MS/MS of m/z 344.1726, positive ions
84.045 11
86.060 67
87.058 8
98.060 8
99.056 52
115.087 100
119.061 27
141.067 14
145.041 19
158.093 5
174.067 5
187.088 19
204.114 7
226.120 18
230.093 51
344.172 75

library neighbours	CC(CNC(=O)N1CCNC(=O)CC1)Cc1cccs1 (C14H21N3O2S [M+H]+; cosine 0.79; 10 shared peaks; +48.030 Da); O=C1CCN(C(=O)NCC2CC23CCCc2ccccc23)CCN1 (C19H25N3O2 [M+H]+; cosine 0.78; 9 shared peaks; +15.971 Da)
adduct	[M+H]+
formula	C17H21N5O3
smiles	CC(CNC(=O)N1CCNC(=O)CC1)c1nc(-c2ccccc2)no1
instrument	Bruker timsTOF Pro 2
collision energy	stepped 20/40/60 eV
ccs	172.0
